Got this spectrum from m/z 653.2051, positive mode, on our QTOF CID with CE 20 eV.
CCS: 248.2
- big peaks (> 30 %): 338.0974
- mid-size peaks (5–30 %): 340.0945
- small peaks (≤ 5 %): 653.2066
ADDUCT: [2M+Na]+
NEUTRAL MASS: 315.1075
FORMULA: C13H21N3O2S2
PRECURSOR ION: C26H42N6NaO4S4+
